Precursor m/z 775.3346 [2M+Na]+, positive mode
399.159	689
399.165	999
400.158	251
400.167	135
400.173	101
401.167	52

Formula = C16H23F3N4O3
Instrument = Bruker timsTOF Pro 2
Collision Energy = 20 eV
Ccs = 251.3
